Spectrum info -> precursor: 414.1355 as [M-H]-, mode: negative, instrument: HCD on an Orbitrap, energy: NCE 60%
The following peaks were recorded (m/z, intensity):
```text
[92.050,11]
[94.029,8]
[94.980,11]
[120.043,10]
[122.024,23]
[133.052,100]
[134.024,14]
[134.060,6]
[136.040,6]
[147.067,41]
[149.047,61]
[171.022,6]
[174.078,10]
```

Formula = C18H21N7O3S
Groups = amide, aniline nitrogen, sulfonamide, benzene ring, piperazine
Smiles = CC(=O)Nc1ccc(S(=O)(=O)N2CCN(c3cnn4c(C)nnc4c3)CC2)cc1
Name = N-{4-[(4-{3-METHYL-[1,2,4]TRIAZOLO[4,3-B]PYRIDAZIN-7-YL}PIPERAZIN-1-YL)SULFONYL]PHENYL}ACETAMIDE
